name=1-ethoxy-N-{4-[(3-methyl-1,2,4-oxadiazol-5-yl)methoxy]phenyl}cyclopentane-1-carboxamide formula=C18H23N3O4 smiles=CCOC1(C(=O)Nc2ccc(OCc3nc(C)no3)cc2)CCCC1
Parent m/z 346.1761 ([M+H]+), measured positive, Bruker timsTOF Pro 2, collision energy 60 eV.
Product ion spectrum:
strong (>30%): 85.066 [C5H9O+] 90.034 [C6H4N+] 95.050 [C6H7O+] 97.040 [C4H5N2O+] 108.045 [C6H6NO+] 109.053 [C6H7NO+] 135.033 [C7H5NO2+]
medium (5-30%): 67.055 [C5H7+] 80.050 [C5H6N+] 92.050 [C6H6N+] 98.048 [C4H6N2O+] 107.037 [C6H5NO+] 118.066 120.045 [C7H6NO+] 130.068 146.061 [C9H8NO+] 146.097 [C10H12N+] 162.056 [C9H8NO2+] 174.092 [C11H12NO+] 175.100 [C11H13NO+]
